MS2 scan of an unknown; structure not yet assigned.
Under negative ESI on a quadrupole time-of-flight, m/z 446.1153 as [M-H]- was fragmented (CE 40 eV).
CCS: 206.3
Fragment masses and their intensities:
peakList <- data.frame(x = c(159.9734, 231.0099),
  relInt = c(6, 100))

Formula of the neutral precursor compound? C21H23Cl2N5O2. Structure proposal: Cc1cc2nc(C)c(CCC(=O)N(C)CC(=O)Nc3c(Cl)cccc3Cl)c(C)n2n1.
